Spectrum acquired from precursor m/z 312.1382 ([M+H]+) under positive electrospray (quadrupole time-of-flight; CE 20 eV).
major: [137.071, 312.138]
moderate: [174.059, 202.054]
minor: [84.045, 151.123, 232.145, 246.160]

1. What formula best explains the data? C14H21N3O3S
2. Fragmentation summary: 202.054 C8H12NO3S+; 174.059 C7H12NO2S+; 137.071 C7H9N2O+
3. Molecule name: N-(1,1-dioxo-1lambda6-thiolan-3-yl)-1,3,5-trimethyl-N-(prop-2-en-1-yl)-1H-pyrazole-4-carboxamide
4. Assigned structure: C=CCN(C(=O)c1c(C)nn(C)c1C)C1CCS(=O)(=O)C1
